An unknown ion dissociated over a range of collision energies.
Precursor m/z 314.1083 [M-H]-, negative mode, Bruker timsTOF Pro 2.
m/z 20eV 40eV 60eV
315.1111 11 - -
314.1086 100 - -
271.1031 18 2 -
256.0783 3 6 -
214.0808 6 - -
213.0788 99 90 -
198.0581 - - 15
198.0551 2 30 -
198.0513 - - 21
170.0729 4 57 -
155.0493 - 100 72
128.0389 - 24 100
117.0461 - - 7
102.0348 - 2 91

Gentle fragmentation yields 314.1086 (C15H16N5OS-) as the main ion, while stronger fragmentation makes 128.0389 (C8H4N2-) the main ion.
Q: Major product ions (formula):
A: 271.1031 C14H15N4S-, 198.0581 C7H10N4OS-, 170.0729 C10H8N3-, 128.0389 C8H4N2-, 102.0348 C7H4N-
Q: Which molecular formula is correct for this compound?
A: C15H17N5OS
Q: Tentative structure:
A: c1cc(C#N)ccc1CN(C)C(=O)Nc1nc(CCC)ns1
